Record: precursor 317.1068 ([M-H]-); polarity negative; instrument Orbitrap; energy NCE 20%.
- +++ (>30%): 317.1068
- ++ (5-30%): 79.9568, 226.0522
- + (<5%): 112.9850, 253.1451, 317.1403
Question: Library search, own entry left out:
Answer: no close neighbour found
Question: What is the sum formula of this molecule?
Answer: C15H18N4O2S
Question: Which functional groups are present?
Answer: sulfonamide, benzene ring, pyrrolidine, pyrimidine
Question: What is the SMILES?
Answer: O=S(=O)(Cc1ccccc1)Nc1cnc(N2CCCC2)nc1
